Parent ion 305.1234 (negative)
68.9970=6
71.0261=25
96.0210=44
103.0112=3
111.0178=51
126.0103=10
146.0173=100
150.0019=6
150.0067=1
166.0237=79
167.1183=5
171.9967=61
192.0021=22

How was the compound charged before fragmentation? [M-H]-. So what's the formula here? C12H17F3N4O2. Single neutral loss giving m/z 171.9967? C7H16FN. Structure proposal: N(Cc1nc(C(F)(F)F)no1)C(=O)NCC1(CCC)CC1. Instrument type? Bruker timsTOF Pro 2. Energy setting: 40 eV. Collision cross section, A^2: 166.5.
